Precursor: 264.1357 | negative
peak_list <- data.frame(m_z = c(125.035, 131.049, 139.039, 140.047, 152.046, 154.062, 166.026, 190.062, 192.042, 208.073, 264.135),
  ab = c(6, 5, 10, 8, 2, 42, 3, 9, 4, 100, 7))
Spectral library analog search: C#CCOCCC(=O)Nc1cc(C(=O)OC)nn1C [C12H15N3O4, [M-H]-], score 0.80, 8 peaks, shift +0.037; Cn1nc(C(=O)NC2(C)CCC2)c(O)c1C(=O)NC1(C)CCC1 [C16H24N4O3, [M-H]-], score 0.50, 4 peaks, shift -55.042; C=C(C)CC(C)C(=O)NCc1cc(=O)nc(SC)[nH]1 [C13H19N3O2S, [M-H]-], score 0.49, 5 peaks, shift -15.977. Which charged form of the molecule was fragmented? [M-H]-. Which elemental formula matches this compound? C13H19N3O3. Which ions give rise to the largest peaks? 208.073 C9H10N3O3-, 190.062 C9H8N3O2-, 154.062 C6H8N3O2-, 140.047 C5H6N3O2-, 125.035 C5H5N2O2-. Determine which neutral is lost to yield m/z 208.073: C4H8. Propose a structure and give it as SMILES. C1(C)(C)CC(C(=O)Nc2cc(C(=O)OC)nn2C)C1. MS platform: Bruker timsTOF Pro 2. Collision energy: 40 eV. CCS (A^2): 181.8.
